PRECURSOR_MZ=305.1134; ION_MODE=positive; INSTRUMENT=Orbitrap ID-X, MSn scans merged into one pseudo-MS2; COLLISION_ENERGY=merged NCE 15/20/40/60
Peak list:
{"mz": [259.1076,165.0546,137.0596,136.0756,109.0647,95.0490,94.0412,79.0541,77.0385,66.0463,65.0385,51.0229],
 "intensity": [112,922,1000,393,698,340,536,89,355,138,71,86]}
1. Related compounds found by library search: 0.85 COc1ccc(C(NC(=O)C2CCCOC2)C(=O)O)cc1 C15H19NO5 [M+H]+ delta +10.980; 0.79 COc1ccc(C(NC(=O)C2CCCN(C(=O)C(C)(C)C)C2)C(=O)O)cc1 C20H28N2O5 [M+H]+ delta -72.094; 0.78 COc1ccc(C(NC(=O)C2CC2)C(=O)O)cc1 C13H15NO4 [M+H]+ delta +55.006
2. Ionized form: [M+H]+
3. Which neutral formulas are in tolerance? C11H12F4N6 (+0.5 ppm), C15H16N2O5 (+0.7 ppm), C12H20ClF3O3 (+2.7 ppm), C11H23F2O3PS (-4.1 ppm), C18H15F3O (-4.5 ppm); 26 CHNOPSFCl formulas within 5 ppm
4. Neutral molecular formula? C15H16N2O5
5. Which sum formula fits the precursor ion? C15H17N2O5+
6. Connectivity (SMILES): c1cc(OC)ccc1C(NC(=O)Cc1cc(C)on1)C(=O)O
